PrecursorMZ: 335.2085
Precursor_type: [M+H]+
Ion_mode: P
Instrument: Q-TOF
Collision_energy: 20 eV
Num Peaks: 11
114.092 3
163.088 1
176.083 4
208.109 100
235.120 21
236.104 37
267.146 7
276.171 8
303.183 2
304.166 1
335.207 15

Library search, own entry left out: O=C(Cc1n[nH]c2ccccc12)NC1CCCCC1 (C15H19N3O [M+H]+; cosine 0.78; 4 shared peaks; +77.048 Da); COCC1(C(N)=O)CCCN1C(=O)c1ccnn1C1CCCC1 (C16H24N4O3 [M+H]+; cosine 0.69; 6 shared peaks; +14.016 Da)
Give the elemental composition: C17H26N4O3
Any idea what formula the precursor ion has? C17H27N4O3+
Fragment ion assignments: 276.171 C15H22N3O2+, 267.146 C12H19N4O3+, 236.104 C11H14N3O3+, 235.120 C11H15N4O2+, 208.109 C10H14N3O2+
What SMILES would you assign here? CNC(=O)C1(COC)CCCN1C(=O)c1ccnn1C1CCCC1
